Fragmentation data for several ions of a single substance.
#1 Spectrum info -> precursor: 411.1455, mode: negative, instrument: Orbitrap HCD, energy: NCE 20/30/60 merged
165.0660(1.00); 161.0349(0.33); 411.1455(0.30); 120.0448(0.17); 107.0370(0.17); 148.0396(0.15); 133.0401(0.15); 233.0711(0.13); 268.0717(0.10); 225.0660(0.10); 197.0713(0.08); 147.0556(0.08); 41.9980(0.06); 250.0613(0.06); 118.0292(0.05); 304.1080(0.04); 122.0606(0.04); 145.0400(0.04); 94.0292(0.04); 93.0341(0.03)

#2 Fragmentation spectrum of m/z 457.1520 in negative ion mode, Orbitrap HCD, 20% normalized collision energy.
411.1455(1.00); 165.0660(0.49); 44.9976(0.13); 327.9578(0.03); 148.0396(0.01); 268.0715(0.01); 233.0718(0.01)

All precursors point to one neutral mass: 412.1528 from 411.1455 as [M-H]-; 412.1538 from 457.1520 as [M+HCOO]-.
formula: C24H20N4O3
fragments: from the [M-H]- precursor, 165.0660 C8H9N2O2-; 161.0349 C8H5N2O2-; 148.0396 C8H6NO2-; 133.0401 C7H5N2O-; 120.0448 C7H6NO-
smiles: O=C(CN1C(=O)c2cccnc2Oc2ccccc21)NCCc1c[nH]c2ccccc12
